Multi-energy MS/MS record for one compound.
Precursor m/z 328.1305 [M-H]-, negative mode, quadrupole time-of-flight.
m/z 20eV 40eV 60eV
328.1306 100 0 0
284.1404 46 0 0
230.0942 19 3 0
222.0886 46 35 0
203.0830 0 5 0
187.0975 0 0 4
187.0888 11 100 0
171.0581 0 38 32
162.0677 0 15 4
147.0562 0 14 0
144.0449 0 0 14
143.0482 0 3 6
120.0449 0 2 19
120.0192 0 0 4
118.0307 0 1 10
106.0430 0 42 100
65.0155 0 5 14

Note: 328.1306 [C17H18N3O4-] is the top peak at low CE, replaced by 106.0430 [C5H4N3-] once the energy is high.
{"fragments": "284.1404 C16H18N3O2-, 230.0942 C12H12N3O2-, 222.0886 C10H12N3O3-, 187.0888 C11H11N2O-, 171.0581 C10H7N2O-, 162.0677 C8H8N3O-, 147.0562 C8H7N2O-, 106.0430 C5H4N3-", "formula": "C17H19N3O4", "smiles": "COc1ccc(Cn2cc(C(=O)N3CCC(C(=O)O)C3)cn2)cc1", "name": "1-{1-[(4-methoxyphenyl)methyl]-1H-pyrazole-4-carbonyl}pyrrolidine-3-carboxylic acid"}
